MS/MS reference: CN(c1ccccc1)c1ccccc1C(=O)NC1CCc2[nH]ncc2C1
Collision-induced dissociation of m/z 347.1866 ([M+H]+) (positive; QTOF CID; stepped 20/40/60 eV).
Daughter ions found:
|M/Z|Rel. Int. %|
|---:|---:|
|210.093|100.0|
|195.069|30.3|
|167.074|6.7|
|347.188|5.9|
